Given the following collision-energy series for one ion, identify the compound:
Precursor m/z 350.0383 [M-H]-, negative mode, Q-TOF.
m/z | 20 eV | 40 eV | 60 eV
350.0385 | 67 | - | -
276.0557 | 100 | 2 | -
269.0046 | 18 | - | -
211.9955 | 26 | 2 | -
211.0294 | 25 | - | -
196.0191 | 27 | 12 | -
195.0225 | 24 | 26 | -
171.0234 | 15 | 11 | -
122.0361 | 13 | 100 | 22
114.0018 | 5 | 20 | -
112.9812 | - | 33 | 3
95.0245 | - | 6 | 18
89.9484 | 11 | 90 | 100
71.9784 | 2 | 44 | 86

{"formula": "C13H13N5O3S2", "smiles": "Cc1cc(NC(=O)CSc2nnc(NCc3ccco3)s2)on1"}
